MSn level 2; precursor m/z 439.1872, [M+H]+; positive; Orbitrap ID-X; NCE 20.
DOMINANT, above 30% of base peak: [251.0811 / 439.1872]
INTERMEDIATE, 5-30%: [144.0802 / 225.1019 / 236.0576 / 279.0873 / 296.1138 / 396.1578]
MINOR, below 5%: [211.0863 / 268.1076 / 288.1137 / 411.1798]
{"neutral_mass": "438.1804", "precursor_ion": "C25H23N6O2+", "fragments": "296.1138 C15H14N5O2+, 279.0873 C15H11N4O2+, 144.0802 C10H10N+", "formula": "C25H22N6O2", "rdbe": "18", "groups": "amide, methoxy, benzene ring, pyridine, indole", "smiles": "COc1ccccc1-n1nnc(C(=O)NCCc2c[nH]c3ccccc23)c1-c1ccccn1"}
